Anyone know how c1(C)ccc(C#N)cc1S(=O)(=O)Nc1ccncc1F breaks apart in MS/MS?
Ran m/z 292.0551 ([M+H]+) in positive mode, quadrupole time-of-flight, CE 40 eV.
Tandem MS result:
m/z Abundance
85.033 32
89.039 6
93.045 4
111.036 2
112.044 100
116.050 19
